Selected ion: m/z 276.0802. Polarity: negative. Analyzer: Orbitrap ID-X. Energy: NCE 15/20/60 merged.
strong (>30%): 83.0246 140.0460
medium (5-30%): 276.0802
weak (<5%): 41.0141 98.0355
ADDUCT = [M-H]-
FORMULA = C13H15N3O2S
PRECURSOR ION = C13H14N3O2S-
SMILES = CC(=O)NC1=NN(C(C)=O)C(C)(c2ccccc2)S1
